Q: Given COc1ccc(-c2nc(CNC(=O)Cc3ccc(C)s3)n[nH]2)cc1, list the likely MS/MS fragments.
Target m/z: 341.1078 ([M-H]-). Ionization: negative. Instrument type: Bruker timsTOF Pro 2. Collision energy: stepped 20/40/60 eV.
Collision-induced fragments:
118.030 (43)
130.030 (5)
131.038 (4)
172.052 (5)
188.070 (85)
203.094 (100)
341.109 (23)
Ion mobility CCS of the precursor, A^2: 192.9
